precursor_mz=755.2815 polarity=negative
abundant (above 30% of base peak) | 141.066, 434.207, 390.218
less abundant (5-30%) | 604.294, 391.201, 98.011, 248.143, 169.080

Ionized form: [M+Cl]-. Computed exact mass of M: 720.3128. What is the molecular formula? C37H48N6O5S2. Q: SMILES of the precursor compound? CC(C)c1nc(CN(C)C(=O)NC(C(=O)NC(Cc2ccccc2)CC(O)C(Cc2ccccc2)NC(=O)OCc2cncs2)C(C)C)cs1. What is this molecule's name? ritonavir. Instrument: Orbitrap ID-X. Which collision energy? stepped or merged NCE 20/30/60.
